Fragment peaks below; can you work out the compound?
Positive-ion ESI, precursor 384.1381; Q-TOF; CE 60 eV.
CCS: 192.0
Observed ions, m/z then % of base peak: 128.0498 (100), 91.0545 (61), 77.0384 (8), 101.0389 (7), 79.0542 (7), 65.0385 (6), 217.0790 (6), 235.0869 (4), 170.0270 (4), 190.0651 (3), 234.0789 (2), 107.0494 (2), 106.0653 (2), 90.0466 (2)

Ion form [M+H]+; neutral M computed as 384.1381 - 1.0073 = 383.1308.
formula_candidates=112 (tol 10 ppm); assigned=C20H21N3O3S; error=+1.2 ppm; rdbe=12
Candidate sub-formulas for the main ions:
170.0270 C7H8NO2S+, loss of C13H14N2O
128.0498 C9H6N+, loss of C11H16N2O3S
91.0545 C7H7+, loss of C13H15N3O3S; benzyl/tropylium
79.0542 C6H7+, loss of C14H15N3O3S
77.0384 C6H5+, loss of C14H17N3O3S; phenyl
Rough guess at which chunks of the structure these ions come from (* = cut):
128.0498 *c1ccc2ccccc2n1
91.0545 *Cc1cccc(*)c1
79.0542 *c1cccc(*)c1
77.0384 *c1cccc(*)c1
Answer: C20H21N3O3S, CC(C)NS(=O)(=O)c1cccc(CNC(=O)c2ccc3ccccc3n2)c1
